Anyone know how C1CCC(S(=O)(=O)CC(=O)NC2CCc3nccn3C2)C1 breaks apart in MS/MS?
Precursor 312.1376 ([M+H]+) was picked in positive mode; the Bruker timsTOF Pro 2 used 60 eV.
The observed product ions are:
69.0449 5
78.0340 2
81.0449 16
82.0527 35
93.0447 4
94.0524 6
95.0607 60
106.0529 11
109.0759 4
119.0608 59
121.0764 100
135.0921 3
136.0873 38
138.1033 11
139.0869 5
CCS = 167.8
